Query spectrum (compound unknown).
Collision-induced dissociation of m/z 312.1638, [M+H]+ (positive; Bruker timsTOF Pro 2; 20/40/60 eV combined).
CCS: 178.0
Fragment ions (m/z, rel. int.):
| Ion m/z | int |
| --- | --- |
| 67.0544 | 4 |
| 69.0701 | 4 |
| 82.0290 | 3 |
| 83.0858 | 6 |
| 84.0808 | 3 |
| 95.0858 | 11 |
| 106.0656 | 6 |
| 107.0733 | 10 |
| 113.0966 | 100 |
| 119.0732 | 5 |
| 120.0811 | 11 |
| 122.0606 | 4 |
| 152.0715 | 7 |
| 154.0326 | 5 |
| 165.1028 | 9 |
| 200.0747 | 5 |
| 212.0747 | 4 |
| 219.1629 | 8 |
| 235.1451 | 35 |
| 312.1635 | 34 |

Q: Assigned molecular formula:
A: C16H25NO3S
Q: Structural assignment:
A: CCS(=O)(=O)c1ccc(N(C)CCC2CCOCC2)cc1
